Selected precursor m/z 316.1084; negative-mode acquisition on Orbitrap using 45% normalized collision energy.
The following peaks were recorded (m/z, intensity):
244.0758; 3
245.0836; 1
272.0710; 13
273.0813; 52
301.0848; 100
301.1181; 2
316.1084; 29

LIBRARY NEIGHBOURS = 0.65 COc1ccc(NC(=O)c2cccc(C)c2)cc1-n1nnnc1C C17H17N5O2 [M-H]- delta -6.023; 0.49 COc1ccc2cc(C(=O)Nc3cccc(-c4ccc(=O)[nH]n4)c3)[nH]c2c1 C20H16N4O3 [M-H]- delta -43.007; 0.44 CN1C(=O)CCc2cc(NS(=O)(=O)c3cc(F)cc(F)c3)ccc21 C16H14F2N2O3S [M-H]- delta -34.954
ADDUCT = [M-H]-
FORMULA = C19H15N3O2
FRAGMENTS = 301.0848 C18H11N3O2-
NEUTRAL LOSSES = CH3 (a methyl radical) to 301.0848
SMILES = COc1cccc(-c2cc3nc(-c4ccccc4)cc(=O)n3[nH]2)c1
